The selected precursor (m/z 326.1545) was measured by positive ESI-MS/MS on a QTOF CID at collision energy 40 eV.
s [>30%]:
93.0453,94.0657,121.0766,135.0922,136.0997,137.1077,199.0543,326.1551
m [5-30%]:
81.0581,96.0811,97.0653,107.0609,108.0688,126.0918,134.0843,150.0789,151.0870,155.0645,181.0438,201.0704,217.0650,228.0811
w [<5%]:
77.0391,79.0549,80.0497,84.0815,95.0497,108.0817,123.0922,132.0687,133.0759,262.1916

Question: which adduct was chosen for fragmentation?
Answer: [M+H]+
Question: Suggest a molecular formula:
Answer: C15H23N3O3S
Question: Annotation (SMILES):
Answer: Cn1nc2c(c1S(=O)(=O)N1CC3COCC3(C)C1)CCCC2
Question: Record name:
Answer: 3-({3a-methyl-hexahydro-1H-furo[3,4-c]pyrrol-5-yl}sulfonyl)-2-methyl-4,5,6,7-tetrahydro-2H-indazole
